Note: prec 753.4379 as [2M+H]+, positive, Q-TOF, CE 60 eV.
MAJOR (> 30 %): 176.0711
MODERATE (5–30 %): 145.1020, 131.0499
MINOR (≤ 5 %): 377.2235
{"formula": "C24H28N2O2", "fragments": "377.2235 C24H29N2O2+, 176.0711 C10H10NO2+, 145.1020 C11H13+, 131.0499 C9H7O+", "smiles": "Cc1ccccc1C1CC(N(C(=O)c2ccc(CCC(N)=O)cc2)C2CC2)C1"}
